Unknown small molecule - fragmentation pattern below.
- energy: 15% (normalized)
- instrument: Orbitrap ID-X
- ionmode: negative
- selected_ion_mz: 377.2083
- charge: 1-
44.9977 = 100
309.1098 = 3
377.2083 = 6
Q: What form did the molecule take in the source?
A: [M+HCOO]-
Q: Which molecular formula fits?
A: C19H28N2O3
Q: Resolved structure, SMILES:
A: COc1cc(CNC(=O)NC2CCCC23CCOCC3)ccc1C
